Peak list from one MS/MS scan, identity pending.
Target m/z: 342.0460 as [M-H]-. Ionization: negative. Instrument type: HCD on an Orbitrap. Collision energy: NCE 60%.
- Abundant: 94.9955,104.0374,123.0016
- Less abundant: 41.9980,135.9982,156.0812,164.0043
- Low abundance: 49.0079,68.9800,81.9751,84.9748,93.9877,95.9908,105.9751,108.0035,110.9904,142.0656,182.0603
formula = C17H14ClN3OS
smiles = O=C(CNc1cccc2ccccc12)NN=Cc1ccc(Cl)s1
